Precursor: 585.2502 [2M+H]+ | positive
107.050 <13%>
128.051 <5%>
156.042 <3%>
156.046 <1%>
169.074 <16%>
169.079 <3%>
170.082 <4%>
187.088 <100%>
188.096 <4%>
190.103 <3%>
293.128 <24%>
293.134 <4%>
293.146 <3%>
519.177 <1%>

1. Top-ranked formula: C18H16N2O2
2. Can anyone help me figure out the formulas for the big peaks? 187.088 C11H11N2O+; 128.051 C9H6N+; 107.050 C7H7O+
3. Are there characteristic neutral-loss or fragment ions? 107.050 = hydroxybenzyl
4. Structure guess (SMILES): CN(Cc1ccc(O)cc1)C(=O)c1nccc2ccccc12
5. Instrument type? Bruker timsTOF Pro 2
6. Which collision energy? 20/40/60 eV combined
